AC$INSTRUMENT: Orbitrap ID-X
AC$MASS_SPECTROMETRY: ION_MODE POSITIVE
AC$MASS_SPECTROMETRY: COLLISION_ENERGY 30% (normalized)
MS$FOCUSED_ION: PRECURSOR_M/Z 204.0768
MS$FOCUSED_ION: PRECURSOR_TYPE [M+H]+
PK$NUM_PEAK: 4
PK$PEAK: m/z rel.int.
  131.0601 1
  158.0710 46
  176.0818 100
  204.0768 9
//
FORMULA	C10H9N3O2
NEUTRAL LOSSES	CO (carbon monoxide) to 176.0818, CH2O2 (formic acid (or H2O + CO)) to 158.0710
SMILES	n1(C)cc(-c2ccc(C(=O)O)nc2)cn1
